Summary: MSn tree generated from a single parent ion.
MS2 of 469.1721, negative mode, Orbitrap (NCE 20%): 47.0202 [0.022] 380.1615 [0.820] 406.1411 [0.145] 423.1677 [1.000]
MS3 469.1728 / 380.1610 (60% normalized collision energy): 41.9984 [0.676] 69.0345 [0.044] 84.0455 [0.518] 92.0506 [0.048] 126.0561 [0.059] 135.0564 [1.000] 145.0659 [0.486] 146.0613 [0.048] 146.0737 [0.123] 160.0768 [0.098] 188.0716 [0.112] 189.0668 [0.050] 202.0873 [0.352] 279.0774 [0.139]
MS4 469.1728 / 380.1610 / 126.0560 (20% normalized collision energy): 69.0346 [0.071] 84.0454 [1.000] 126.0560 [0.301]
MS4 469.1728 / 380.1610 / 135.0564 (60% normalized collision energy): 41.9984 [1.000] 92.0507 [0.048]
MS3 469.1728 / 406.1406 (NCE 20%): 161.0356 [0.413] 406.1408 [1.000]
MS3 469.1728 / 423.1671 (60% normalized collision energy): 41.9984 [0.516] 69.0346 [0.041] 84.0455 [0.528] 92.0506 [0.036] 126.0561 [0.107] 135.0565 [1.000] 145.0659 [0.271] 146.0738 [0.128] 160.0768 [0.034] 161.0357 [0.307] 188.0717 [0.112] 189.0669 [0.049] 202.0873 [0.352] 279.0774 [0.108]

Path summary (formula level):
C23H25N4O7-, minus C2H3NO3 gives C21H22N3O4-, minus C15H14N2O2 gives C6H8NO2-
C23H25N4O7-, minus C2H3NO3 gives C21H22N3O4-, minus C14H15NO3 gives C7H7N2O-
C23H25N4O7-, minus CH5NO2 gives C22H20N3O5-
C23H25N4O7-, minus CH2O2 gives C22H23N4O5-
ADDUCT	[M+HCOO]-
FORMULA	C22H24N4O5
SMILES	COc1ccc(C2C(C(=O)Nc3cccc(C(=O)NC(N)=O)c3)CCC(=O)N2C)cc1
